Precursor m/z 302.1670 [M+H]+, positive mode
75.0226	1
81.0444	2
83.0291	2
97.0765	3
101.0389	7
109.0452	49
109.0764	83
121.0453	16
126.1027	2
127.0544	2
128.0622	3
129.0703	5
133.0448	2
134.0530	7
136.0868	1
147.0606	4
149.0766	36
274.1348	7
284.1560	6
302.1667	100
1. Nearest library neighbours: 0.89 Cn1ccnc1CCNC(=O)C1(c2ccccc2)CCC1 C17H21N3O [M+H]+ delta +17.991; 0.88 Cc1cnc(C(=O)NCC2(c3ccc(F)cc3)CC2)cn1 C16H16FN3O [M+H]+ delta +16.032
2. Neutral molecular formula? C17H20FN3O
3. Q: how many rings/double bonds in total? 9
4. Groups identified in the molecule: amide, benzene ring, imidazole, aryl fluoride
5. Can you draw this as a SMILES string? Cn1ccnc1CCNC(=O)C1(c2cccc(F)c2)CCC1
6. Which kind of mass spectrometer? Bruker timsTOF Pro 2
7. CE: stepped 20/40/60 eV
8. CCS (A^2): 171.4
